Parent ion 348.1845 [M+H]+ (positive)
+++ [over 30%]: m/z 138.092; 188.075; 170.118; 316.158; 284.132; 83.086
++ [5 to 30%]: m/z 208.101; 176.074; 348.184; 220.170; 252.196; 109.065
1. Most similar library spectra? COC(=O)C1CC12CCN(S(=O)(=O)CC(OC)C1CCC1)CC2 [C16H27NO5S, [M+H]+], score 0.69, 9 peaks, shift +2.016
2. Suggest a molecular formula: C16H29NO5S
3. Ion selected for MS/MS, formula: C16H30NO5S+
4. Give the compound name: methyl 6-(2-methoxy-4-methylpentanesulfonyl)-6-azaspiro[2.5]octane-1-carboxylate
5. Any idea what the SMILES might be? COC(=O)C1CC12CCN(S(=O)(=O)CC(CC(C)C)OC)CC2
6. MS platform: Bruker timsTOF Pro 2
7. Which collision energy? 20 eV
8. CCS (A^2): 181.9
